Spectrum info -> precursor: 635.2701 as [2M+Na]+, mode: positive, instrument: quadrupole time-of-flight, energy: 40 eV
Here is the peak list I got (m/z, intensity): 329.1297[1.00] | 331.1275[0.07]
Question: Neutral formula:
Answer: C16H22N2O2S
Question: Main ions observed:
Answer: 329.1297 C16H22N2NaO2S+
